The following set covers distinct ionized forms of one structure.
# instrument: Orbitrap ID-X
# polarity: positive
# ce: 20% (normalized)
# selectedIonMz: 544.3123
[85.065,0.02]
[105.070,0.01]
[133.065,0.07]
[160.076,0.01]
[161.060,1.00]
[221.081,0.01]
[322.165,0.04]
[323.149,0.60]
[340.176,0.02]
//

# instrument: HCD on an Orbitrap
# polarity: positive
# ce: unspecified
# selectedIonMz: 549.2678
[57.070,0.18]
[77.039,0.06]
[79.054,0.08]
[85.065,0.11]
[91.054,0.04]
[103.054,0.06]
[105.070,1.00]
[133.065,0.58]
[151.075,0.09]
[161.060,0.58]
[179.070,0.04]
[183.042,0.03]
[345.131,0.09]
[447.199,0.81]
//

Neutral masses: 526.2785 from 544.3123 as [M+NH4]+, 526.2786 from 549.2678 as [M+Na]+.
formula: C27H42O10
fragments: from the [M+NH4]+ precursor, 323.149 C17H23O6+; 161.060 C10H9O2+; 133.065 C9H9O+
class: Tetracarboxylic acids and derivatives
smiles: CC(=O)OC1CC2C(COC(=O)CC(C)C)=COC(OC(=O)CC(C)C)C2C1(O)COC(=O)CC(C)C
